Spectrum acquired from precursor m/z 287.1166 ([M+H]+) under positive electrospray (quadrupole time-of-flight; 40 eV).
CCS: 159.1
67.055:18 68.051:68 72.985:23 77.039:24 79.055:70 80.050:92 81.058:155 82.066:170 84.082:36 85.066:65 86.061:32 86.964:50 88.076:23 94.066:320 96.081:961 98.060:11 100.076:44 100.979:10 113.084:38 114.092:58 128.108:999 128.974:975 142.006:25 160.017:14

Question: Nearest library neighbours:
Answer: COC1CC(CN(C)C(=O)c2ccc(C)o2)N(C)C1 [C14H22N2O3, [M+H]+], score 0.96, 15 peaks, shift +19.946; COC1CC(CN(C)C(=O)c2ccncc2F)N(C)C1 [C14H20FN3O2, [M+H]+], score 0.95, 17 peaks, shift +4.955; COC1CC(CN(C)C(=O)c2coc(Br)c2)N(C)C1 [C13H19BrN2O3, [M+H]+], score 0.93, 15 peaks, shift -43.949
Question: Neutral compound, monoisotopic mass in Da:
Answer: 286.1084
Question: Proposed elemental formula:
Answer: C13H19ClN2O3
Question: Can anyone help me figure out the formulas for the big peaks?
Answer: 128.974 C5H2ClO2+, 128.108 C7H14NO+, 96.081 C6H10N+, 94.066 C6H8N+, 82.066 C5H8N+
Question: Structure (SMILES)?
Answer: COC1CC(CN(C)C(=O)c2ccoc2Cl)N(C)C1
